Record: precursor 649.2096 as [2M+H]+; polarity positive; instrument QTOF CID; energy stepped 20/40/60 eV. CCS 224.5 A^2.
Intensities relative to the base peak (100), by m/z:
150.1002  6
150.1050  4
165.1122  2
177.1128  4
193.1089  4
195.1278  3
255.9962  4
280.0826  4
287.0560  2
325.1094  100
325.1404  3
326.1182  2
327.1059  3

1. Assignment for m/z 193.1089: C9H13N4O+
2. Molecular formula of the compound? C12H16N6O3S
3. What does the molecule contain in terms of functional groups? lactam; sulfonamide; imidazole; pyrazole
4. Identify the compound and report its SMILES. Cn1nccc1N1CCCC(NS(=O)(=O)c2c[nH]cn2)C1=O
